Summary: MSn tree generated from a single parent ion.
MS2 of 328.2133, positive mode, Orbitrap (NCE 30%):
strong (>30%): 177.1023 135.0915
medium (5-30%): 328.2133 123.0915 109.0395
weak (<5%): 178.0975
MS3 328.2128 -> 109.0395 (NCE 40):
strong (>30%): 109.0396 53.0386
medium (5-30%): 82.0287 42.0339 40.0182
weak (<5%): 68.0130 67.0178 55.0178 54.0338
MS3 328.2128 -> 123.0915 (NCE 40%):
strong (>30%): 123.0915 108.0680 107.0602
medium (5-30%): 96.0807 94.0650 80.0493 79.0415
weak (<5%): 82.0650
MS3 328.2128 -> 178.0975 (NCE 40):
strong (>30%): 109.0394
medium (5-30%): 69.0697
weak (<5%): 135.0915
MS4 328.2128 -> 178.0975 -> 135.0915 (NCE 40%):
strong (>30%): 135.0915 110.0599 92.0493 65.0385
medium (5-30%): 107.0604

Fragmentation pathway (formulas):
C18H26N5O+ -(C13H21N3)-> C5H5N2O+
C18H26N5O+ -(C11H15N3O)-> C7H11N2+
C18H26N5O+ -(C9H14N2)-> C9H12N3O+ -(CHNO)-> C8H11N2+
Adduct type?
[M+H]+
Deduce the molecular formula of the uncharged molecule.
C18H25N5O
Any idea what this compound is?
1-cyclopentyl-N-{[3-(dimethylamino)pyridin-2-yl]methyl}-5-methyl-1H-pyrazole-4-carboxamide
Annotation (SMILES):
Cc1c(C(=O)NCc2ncccc2N(C)C)cnn1C1CCCC1
